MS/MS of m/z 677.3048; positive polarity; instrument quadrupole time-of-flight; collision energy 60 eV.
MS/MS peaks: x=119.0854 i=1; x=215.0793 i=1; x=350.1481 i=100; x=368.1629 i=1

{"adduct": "[2M+Na]+", "formula": "C18H21N3O3", "precursor_ion": "C36H42N6NaO6+", "fragments": "350.1481 C18H21N3NaO3+", "groups": "amide; benzene ring", "smiles": "O=C(CCc1nnc(C2CCCC2)o1)N1CCOc2ccccc21"}
